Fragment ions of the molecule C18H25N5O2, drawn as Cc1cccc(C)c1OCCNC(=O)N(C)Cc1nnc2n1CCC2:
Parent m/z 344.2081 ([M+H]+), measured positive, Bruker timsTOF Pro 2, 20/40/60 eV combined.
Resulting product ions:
INTENSE [>30%]: 110.072 [C5H8N3+] / 153.114 [C7H13N4+]. MODERATE [5-30%]: 122.072 [C6H8N3+] / 344.209 [C18H26N5O2+]. FAINT [<5%]: 82.040 [C3H4N3+] / 123.079 [C8H11O+].
Ion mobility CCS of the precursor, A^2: 183.8
